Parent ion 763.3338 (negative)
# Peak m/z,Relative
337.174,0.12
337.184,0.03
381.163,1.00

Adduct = [2M-H]-
Formula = C22H23FN2O3
Instrument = Bruker timsTOF Pro 2
Collision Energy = 20 eV
Ccs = 278.3
